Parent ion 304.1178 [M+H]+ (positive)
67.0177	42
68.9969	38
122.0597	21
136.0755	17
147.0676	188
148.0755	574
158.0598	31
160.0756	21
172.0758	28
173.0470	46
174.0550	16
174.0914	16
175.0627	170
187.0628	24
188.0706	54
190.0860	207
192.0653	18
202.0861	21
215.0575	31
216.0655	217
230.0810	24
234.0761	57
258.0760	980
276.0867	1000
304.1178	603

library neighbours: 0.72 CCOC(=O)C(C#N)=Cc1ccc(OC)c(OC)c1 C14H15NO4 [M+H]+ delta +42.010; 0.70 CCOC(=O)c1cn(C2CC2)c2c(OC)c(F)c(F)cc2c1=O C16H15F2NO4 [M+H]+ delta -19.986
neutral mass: 303.1107
formula: C16H17NO5
groups: ester, methoxy, benzene ring, pyridine
smiles: CCOC(=O)c1c(O)cc(=O)n(-c2ccc(OC)cc2)c1C
instrument: Orbitrap ID-X
collision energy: merged NCE 20/30/60
